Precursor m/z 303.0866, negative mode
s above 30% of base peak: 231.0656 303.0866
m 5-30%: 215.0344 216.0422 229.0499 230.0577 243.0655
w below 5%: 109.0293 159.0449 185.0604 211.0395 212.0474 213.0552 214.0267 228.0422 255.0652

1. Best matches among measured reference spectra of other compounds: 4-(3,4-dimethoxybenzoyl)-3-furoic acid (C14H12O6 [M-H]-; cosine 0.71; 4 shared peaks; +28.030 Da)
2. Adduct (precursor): [M-H]-
3. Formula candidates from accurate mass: C8H19F2N4O2PS (+1.4 ppm), C16H16O6 (-2.7 ppm), C7H18F2N6OS2 (-4.2 ppm); 25 CHNOPSFCl formulas within 5 ppm
4. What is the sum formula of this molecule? C16H16O6
5. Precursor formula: C16H15O6-
6. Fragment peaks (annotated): 243.0655 C14H11O4-, 231.0656 C13H11O4-, 230.0577 C13H10O4-, 229.0499 C13H9O4-, 216.0422 C12H8O4-, 215.0344 C12H7O4-, 213.0552 C13H9O3-, 212.0474 C13H8O3-
7. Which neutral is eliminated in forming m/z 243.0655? C2H4O2
8. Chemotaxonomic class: Ethers
9. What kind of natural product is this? Shikimates and Phenylpropanoids > Isoflavonoids
10. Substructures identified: phenol; alcohol; benzene ring
11. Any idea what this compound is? (R)-7-(Hydroxymethyl)-7,8-dihydro-6H-dibenzo[b,d]oxocine-3,7,10,11-tetraol
12. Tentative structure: OCC1(O)COc2cc(O)ccc2-c2cc(O)c(O)cc2C1
13. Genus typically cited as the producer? Biancaea
14. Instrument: Orbitrap ID-X, MSn scans merged into one pseudo-MS2
15. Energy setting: merged NCE 20/40/45/60
